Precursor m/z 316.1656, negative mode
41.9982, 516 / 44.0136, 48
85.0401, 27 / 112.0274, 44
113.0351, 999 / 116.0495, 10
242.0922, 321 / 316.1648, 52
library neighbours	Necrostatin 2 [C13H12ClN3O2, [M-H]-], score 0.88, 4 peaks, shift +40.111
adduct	[M-H]-
formula	C17H23N3O3
precursor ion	C17H22N3O3-
smiles	CNC(=O)C(Cc1c[nH]c2ccccc12)NC(=O)OC(C)(C)C
instrument	Orbitrap ID-X, MSn scans merged into one pseudo-MS2
collision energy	stepped or merged NCE 15/20/40/60
